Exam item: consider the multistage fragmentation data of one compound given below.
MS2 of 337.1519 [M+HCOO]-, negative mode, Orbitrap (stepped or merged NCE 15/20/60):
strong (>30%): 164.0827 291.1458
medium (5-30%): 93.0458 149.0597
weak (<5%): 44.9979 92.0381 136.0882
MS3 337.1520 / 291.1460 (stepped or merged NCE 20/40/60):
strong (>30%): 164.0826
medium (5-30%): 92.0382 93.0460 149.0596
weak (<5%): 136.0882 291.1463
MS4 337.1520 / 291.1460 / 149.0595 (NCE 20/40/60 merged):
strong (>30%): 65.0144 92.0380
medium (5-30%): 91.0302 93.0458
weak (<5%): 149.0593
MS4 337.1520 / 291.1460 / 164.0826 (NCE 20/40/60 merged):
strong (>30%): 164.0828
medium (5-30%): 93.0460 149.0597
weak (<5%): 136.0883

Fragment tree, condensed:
C15H21N4O5-, minus CH2O2 gives C14H19N4O3-, minus C7H12NO2 gives C7H7N3O-
C15H21N4O5-, minus CH2O2 gives C14H19N4O3-, minus C6H9NO2 gives C8H10N3O-
Question: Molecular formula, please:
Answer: C14H20N4O3
Question: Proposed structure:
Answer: c1c(NC(=O)NC2(C)CCOC2)ccnc1C(=O)N(C)C
Question: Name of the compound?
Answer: N,N-dimethyl-4-{[(3-methyloxolan-3-yl)carbamoyl]amino}pyridine-2-carboxamide
